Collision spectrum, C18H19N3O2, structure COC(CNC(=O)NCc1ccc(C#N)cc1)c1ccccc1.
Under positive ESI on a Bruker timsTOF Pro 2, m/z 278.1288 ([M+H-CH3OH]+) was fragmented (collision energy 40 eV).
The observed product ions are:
Peak | mass | intensity [%] | assignment
1 | 120.081 | 100 | C8H10N+
2 | 119.073 | 4 | C8H9N+
3 | 116.050 | 10 | C8H6N+
4 | 103.055 | 66 | C8H7+
5 | 93.070 | 5 | C7H9+
6 | 91.055 | 10 | C7H7+
7 | 77.038 | 13 | C6H5+
